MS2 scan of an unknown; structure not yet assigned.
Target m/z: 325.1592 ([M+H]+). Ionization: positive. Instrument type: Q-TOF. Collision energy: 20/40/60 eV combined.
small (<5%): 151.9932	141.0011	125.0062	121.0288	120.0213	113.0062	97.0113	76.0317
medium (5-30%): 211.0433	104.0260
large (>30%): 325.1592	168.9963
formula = C16H24N2O3S
smiles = CCCS(=O)(=O)c1ccccc1C(=O)N1CCN(C)CC1C
name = 2,4-dimethyl-1-[2-(propane-1-sulfonyl)benzoyl]piperazine
